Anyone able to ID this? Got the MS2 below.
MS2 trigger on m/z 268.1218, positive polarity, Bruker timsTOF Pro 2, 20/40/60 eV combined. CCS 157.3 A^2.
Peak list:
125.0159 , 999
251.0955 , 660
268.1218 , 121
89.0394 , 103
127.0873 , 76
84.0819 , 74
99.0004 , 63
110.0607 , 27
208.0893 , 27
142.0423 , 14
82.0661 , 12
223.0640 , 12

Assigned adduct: [M+H]+. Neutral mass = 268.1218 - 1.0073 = 267.1145 Da.
17 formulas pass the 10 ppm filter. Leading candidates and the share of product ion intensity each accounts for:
C8H15F2N5O3 +0.9 ppm, 94%
C13H18ClN3O +2.6 ppm, 100%
C12H18N3O2P +3.2 ppm, 100%
C11H14FN5O2 +5.1 ppm, 97%
Equally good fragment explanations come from C13H18ClN3O and C12H18N3O2P. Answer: C13H18ClN3O, with +2.6 ppm error and RDBE 6.
Fragment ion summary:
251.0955 C13H16ClN2O+, loss of ammonia (H3N)
127.0873 C6H11N2O+, loss of C7H8ClN
125.0159 C7H6Cl+, loss of C6H13N3O; chlorobenzyl
89.0394 C7H5+, loss of C6H14ClN3O
84.0819 C5H10N+, loss of C8H9ClN2O; tetrahydropyridinium (piperidine type)
Bond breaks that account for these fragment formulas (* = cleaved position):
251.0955 *C(=O)N1CCC(NCc2ccccc2Cl)CC1
127.0873 *C1CCN(C(N)=O)CC1
125.0159 *Cc1ccccc1Cl
89.0394 *Cc1ccccc1*
Structure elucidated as NC(=O)N1CCC(NCc2ccccc2Cl)CC1; its formula is C13H18ClN3O.
Isomeric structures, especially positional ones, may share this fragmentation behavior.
